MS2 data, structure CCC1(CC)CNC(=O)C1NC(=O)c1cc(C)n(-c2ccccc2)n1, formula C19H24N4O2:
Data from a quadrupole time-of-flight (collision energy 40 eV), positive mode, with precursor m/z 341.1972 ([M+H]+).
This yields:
97.1019, 0.052 C7H13+
140.1074, 0.092 C8H14NO+
142.0534, 0.046 C9H6N2+
184.0891, 0.048
185.0718, 1.000 C11H9N2O+
